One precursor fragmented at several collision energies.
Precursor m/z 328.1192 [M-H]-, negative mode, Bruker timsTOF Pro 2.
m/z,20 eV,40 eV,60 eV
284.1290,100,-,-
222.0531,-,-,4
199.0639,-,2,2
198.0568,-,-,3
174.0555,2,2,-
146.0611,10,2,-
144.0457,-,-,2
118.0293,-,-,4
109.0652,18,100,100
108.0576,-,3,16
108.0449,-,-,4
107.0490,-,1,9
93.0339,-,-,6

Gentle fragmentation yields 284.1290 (C17H18NO3-) as the main ion, while stronger fragmentation makes 109.0652 (C7H9O-) the main ion.
Q: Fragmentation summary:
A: 284.1290 C17H18NO3-; 109.0652 C7H9O-; 108.0576 C7H8O-
Q: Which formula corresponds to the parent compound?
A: C18H19NO5
Q: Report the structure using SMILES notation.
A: C(NC(=O)c1cc(C)c(CC)o1)(C(=O)O)c1ccc2c(c1)CCO2
